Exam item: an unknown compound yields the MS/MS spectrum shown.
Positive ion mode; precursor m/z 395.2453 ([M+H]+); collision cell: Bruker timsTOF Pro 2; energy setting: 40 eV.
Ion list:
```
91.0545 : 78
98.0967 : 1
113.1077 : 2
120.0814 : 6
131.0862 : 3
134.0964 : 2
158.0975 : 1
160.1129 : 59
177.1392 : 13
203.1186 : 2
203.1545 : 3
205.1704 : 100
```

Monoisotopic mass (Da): 394.2369
Which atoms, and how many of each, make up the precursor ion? C23H31N4O2+
Q: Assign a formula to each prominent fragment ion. 205.1704 C13H21N2+, 160.1129 C11H14N+, 91.0545 C7H7+
State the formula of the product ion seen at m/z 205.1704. C13H21N2+
To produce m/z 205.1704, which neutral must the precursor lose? C10H10N2O2
Which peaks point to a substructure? 91.0545 = benzyl/tropylium
MolecularFormula: C23H30N4O2
How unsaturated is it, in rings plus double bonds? 11
Can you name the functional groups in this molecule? amide, tertiary amine, urea, benzene ring, pyrrolidine
Annotation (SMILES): CCN(C(=O)NCCc1cccc(C(N)=O)c1)C1CCN(Cc2ccccc2)C1
